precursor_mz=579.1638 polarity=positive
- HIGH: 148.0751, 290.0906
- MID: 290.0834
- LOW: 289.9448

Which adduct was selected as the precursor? [2M+H]+
Proposed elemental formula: C15H15NO3S
Which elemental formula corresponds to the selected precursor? C30H31N2O6S2+
Main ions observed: 290.0834 C15H16NO3S+, 148.0751 C9H10NO+
In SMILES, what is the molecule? Cc1cc(C)c(C(=O)O)cc1NC(=O)Cc1ccsc1
Common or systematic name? 2,4-dimethyl-5-[2-(thiophen-3-yl)acetamido]benzoic acid
Which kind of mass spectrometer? Bruker timsTOF Pro 2
Which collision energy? 20 eV
CCS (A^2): 230.9
